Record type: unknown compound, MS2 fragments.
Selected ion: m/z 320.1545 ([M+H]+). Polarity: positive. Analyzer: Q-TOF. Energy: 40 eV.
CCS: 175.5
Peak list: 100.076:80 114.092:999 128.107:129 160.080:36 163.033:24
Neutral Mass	319.1467
Precursor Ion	C15H22N5OS+
Fragments	160.080 C7H14NOS+, 128.107 C7H14NO+, 114.092 C6H12NO+, 100.076 C5H10NO+
Formula	C15H21N5OS
Groups	tertiary amine; thioether; benzene ring; morpholine
Smiles	Cc1cccc(-n2nnnc2SCCN2CCOCC2C)c1
